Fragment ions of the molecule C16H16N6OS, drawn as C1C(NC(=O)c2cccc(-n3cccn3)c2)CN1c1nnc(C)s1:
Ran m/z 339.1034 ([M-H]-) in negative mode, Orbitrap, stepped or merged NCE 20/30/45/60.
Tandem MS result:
- above 30% of base peak: 339.1031 [C16H15N6OS-] 212.0822 [C12H10N3O-] 143.0609 [C9H7N2-] 67.0297 [C3H3N2-]
- 5-30%: 186.0665 [C10H8N3O-] 158.0604 [C10H8NO-] 140.0282 [C5H6N3S-] 116.0501 [C8H6N-] 114.0126 [C3H4N3S-] 99.0017 [C3H3N2S-] 57.9752 41.9981 [CNO-]
